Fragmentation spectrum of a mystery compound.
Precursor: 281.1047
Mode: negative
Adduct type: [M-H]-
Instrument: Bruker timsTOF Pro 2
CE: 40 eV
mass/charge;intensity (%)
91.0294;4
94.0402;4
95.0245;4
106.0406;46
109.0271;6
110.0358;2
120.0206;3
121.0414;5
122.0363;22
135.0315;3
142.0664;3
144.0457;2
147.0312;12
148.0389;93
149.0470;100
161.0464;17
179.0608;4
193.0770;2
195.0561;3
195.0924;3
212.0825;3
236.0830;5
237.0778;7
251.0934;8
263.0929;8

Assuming [M-H]-, subtracting the adduct gives 281.1047 + 1.0073 = 282.1120 Da for the neutral.
For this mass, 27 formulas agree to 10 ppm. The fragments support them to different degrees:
C15H14N4O2 +1.1 ppm, 95%
C9H20Cl2N6 -2.4 ppm, 70%
C12H15FN4O3 -3.0 ppm, 86%
C10H15ClN8 +4.1 ppm, 88%
C8H11FN10O +6.5 ppm, 96%
Tie-break: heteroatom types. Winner C15H14N4O2 (+1.1 ppm, RDBE 11); runner-up C8H11FN10O needs more element kinds.
Top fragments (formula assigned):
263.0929 C15H11N4O-, loss of water (H2O)
251.0934 C14H11N4O-, loss of formaldehyde (CH2O)
161.0464 C7H5N4O-, loss of C8H8O
149.0470 C6H5N4O-, loss of C9H8O
147.0312 C6H3N4O-, loss of C9H10O
122.0363 C5H4N3O-, loss of C10H9NO
106.0406 C5H4N3-, loss of C10H9NO2
Matched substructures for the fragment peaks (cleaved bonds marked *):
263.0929 *C1Cc2ccccc2C1Nc1ncnc2onc(C)c12
161.0464 *C(*)Nc1ncnc2onc(C)c12
149.0470 *Nc1ncnc2onc(C)c12
147.0312 *Nc1ncnc2onc(C)c12
All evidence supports C15H14N4O2 with the connectivity Cc1noc2ncnc(NC3c4ccccc4CC3O)c12.
